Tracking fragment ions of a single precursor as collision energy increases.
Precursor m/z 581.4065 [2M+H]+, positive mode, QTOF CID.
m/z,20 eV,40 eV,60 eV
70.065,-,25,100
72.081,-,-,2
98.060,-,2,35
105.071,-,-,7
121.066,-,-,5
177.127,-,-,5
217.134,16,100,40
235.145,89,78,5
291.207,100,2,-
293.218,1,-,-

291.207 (C17H27N2O2+) dominates at low energy and 70.065 (C4H8N+) at high energy.
{"formula": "C17H26N2O2", "smiles": "CC(C)(C)OCc1cccc(CNC(=O)N2CCCC2)c1"}
